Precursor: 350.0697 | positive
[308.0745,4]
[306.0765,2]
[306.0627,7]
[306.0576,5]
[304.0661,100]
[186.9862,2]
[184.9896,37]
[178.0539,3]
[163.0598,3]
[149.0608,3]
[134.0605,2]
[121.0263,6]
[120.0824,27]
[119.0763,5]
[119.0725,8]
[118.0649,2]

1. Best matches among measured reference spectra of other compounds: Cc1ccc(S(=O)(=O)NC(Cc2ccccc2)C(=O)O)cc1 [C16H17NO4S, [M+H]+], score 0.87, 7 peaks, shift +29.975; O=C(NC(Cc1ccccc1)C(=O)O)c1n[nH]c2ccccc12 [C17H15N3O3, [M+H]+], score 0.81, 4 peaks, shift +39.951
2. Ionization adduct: [M+H]+
3. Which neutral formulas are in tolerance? C16H15NO6S (+1.2 ppm), C16H13ClFN3O3 (-1.5 ppm), C18H12N3O3P (+2.3 ppm), C9H15F3N3O6P (-7.5 ppm); 103 CHNOPSFCl formulas within 10 ppm
4. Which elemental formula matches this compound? C16H15NO6S
5. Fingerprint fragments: 120.0824 = phenylalanine immonium
6. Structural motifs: carboxylic acid; sulfonamide; benzene ring
7. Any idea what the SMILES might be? O=C(O)C(Cc1ccccc1)NS(=O)(=O)c1cccc2c1OCO2
8. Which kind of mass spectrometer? Bruker timsTOF Pro 2
9. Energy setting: 20 eV
10. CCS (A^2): 168.6
